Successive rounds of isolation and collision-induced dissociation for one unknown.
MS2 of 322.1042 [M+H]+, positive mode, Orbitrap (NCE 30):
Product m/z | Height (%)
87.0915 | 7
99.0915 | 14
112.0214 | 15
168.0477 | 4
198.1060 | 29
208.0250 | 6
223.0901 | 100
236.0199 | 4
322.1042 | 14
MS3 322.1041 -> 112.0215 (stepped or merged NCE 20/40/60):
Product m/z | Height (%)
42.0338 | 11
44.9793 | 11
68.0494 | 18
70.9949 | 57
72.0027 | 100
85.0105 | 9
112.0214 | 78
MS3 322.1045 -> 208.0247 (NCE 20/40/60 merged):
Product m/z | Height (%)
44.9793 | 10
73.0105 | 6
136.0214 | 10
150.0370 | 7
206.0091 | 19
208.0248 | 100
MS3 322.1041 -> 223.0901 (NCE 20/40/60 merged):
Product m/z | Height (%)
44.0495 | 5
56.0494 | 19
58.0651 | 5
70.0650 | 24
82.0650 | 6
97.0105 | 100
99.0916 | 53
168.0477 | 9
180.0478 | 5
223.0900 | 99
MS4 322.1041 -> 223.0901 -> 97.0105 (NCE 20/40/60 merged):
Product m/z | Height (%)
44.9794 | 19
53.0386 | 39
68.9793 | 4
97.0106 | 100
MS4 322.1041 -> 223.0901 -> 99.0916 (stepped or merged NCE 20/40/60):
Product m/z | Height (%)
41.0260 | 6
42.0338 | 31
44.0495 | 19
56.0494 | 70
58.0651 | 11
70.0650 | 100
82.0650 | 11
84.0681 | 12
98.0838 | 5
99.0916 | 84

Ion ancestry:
C15H20N3OS2+ -(C10H14N2OS)-> C5H6NS+
C15H20N3OS2+ -(C4H5NS)-> C11H15N2OS+ -(C6H10N2O)-> C5H5S+
C15H20N3OS2+ -(C4H5NS)-> C11H15N2OS+ -(C6H4OS)-> C5H11N2+
Formula: C15H19N3OS2
Smiles: C(c1nc(C)cs1)N1CCN(C(=O)Cc2cccs2)CC1
